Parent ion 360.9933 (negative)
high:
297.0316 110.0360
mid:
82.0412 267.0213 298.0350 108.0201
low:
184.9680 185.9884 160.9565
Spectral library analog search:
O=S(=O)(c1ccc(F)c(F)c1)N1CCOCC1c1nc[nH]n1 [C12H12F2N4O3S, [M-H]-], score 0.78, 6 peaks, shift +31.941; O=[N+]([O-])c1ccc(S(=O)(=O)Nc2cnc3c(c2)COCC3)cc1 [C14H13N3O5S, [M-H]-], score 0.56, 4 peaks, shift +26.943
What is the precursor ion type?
[M-H]-
Which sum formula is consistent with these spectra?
C12H12Cl2N4O3S
Fragment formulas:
110.0360 C4H4N3O-; 108.0201 C4H2N3O-; 82.0412 C3H4N3-
Connectivity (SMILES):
O=S(=O)(c1cc(Cl)cc(Cl)c1)N1CCOCC1c1nc[nH]n1
MS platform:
Bruker timsTOF Pro 2
Which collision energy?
stepped 20/40/60 eV
CCS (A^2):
169.6
